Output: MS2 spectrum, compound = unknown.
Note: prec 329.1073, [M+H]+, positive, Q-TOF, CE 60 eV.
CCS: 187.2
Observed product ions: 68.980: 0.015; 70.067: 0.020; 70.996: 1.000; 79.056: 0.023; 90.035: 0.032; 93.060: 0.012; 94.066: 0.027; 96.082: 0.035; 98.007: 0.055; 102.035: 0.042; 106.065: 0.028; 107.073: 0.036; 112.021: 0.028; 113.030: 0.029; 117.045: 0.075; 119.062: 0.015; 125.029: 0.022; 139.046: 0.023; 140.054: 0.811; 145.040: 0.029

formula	C16H16N4O2S
groups	amide; nitrile; benzene ring; thiazole
smiles	CC(C)c1nc(CNC(=O)C(=O)Nc2ccc(C#N)cc2)cs1
